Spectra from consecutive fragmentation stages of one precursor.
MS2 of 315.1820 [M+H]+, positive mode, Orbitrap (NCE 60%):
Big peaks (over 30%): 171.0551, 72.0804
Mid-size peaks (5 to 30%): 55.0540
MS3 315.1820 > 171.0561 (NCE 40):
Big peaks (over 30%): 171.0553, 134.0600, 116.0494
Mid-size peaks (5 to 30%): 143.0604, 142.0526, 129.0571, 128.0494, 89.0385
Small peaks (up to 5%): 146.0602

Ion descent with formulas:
C17H23N4O2+ -(C7H16N2O)-> C10H7N2O+
1. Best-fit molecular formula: C17H22N4O2
2. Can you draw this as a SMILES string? CN(C)C(=O)Cn1ccc2cc(NC(=O)N3CCCC3)ccc21
